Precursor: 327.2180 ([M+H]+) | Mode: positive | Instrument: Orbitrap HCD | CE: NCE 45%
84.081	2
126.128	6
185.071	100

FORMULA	C19H26N4O
SMILES	CC(C)N1CCC(NC(=O)c2cn(C)nc2-c2ccccc2)CC1
